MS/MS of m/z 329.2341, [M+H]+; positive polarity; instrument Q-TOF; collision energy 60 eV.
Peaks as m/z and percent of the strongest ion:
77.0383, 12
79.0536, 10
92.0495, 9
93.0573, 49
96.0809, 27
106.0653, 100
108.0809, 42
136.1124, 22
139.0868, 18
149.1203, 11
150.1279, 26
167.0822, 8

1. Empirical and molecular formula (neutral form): C19H28N4O
2. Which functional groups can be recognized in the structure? secondary amine, pyridine, pyrazole
3. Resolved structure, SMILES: C1CCC(CNCc2ccc(CC(C)C)nc2)C(c2cn[nH]c2)O1
